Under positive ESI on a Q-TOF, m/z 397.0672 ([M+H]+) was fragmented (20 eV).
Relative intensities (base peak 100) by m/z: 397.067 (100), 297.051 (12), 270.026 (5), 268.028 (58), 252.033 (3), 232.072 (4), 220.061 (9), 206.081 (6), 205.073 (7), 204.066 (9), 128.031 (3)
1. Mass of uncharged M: 396.0591
2. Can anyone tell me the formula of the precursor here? C17H15F2N2O5S+
3. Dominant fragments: 268.028 C11H10NO5S+, 204.066 C11H10NO3+, 128.031 C6H4F2N+
4. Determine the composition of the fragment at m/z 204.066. C11H10NO3+
5. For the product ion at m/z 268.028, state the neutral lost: C6H5F2N
6. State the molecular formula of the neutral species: C17H14F2N2O5S
7. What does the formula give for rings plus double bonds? 11
8. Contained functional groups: carboxylic acid; lactam; aniline nitrogen; sulfonamide; benzene ring; aryl fluoride
9. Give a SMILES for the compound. O=C(O)C1CC(=O)N(c2ccc(S(=O)(=O)Nc3ccc(F)cc3F)cc2)C1
